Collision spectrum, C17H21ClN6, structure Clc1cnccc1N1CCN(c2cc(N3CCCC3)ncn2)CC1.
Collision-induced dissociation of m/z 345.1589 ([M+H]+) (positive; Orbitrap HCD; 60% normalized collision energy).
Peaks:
large [30-100%]: 191.1290 [C10H15N4+], 217.1448 [C12H17N4+]
medium [5-30%]: 121.0759 [C7H9N2+], 155.0368 [C7H8ClN2+]
small [0-5%]: 70.0650 [C4H8N+], 175.0978 [C9H11N4+], 189.1134 [C10H13N4+], 202.1212 [C11H14N4+], 215.1293 [C12H15N4+]
